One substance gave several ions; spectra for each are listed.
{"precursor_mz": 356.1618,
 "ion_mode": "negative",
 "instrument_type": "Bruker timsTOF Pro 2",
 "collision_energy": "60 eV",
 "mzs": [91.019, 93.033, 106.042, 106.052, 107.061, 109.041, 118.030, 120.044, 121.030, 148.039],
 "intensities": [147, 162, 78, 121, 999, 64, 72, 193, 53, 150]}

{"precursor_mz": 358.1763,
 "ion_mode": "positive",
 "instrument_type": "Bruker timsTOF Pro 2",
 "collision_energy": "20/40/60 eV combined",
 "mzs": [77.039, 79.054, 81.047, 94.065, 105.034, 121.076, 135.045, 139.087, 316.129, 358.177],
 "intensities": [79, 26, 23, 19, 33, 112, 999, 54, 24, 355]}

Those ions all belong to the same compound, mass 357.1691 from 356.1618 as [M-H]-, 357.1690 from 358.1763 as [M+H]+.
FORMULA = C19H23N3O4
FRAGMENTS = from the [M+H]+ precursor, 139.087 C7H11N2O+, 135.045 C8H7O2+, 121.076 C7H9N2+, 105.034 C7H5O+, 77.039 C6H5+
SMILES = CC(C)n1nccc1C1OCCC1C(=O)NCc1ccc2c(c1)OCO2
